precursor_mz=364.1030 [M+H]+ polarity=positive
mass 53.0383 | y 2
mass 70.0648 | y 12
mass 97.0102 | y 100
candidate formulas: C13H22ClN5OS2 (+0.8 ppm), C17H17NO8 (+0.8 ppm), C18H21NO3S2 (-1.5 ppm), C17H16F2N3O2P (+2.5 ppm), C12H26ClNO5S2 (+4.5 ppm); 52 CHNOPSFCl formulas within 5 ppm
formula: C18H21NO3S2
precursor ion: C18H22NO3S2+
fragments: 97.0102 C5H5S+, 70.0648 C4H8N+
smiles: CS(=O)(=O)c1ccc(CCC(=O)N(Cc2ccsc2)C2CC2)cc1
instrument: Orbitrap ID-X
collision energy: 60% (normalized)
